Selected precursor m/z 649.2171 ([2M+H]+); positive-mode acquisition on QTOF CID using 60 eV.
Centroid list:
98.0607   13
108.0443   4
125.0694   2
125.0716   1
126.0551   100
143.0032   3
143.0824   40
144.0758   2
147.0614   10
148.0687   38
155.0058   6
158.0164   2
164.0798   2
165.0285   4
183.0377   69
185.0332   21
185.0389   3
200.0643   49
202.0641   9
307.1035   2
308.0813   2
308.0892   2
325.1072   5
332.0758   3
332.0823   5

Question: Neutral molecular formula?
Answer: C16H18ClFN2O2
Question: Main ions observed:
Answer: 183.0377 C10H9ClF+; 143.0824 C6H11N2O2+; 126.0551 C6H8NO2+
Question: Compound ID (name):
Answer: N-{[1-(2-chloro-4-fluorophenyl)cyclopropyl]methyl}-2-oxopiperidine-4-carboxamide
Question: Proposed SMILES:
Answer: C1CC1(CNC(=O)C1CCNC(=O)C1)c1ccc(F)cc1Cl
